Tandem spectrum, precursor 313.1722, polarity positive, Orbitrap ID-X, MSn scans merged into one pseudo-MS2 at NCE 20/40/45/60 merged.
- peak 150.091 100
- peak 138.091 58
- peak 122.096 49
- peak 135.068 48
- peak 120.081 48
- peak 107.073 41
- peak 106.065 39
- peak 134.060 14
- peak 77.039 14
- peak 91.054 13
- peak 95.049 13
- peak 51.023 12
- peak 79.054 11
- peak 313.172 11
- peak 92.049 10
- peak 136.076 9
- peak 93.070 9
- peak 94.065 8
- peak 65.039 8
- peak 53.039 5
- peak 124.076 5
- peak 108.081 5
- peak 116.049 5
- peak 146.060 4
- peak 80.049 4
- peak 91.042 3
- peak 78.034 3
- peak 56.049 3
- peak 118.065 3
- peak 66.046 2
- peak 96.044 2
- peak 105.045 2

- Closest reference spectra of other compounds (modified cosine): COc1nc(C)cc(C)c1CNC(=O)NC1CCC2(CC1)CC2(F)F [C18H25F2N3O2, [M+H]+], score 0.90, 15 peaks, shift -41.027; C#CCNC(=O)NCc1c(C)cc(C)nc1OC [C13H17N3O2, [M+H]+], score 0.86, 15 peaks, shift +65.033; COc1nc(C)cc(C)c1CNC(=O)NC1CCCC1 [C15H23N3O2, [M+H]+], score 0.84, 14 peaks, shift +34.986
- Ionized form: [M+H]+
- Formula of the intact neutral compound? C16H22F2N2O2
- Molecular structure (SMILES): COc1nc(C)cc(C)c1CNC(=O)C1CCC(F)(F)CC1
- Name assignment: 4,4-difluoro-N-[(2-methoxy-4,6-dimethylpyridin-3-yl)methyl]cyclohexane-1-carboxamide
